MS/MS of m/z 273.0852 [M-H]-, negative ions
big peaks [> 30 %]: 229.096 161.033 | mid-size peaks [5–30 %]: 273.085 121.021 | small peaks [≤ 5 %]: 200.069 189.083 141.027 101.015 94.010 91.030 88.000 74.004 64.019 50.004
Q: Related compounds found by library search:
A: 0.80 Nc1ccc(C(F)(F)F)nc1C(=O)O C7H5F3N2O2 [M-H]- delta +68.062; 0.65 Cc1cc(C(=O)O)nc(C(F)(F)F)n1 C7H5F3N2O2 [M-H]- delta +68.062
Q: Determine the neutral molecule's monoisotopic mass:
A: 274.0929
Q: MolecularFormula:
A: C12H13F3N2O2
Q: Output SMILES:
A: CC1CN(c2ncccc2C(F)(F)F)CC1C(=O)O
Q: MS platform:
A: Orbitrap ID-X, MSn scans merged into one pseudo-MS2
Q: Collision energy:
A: NCE 20/30/40/60 merged
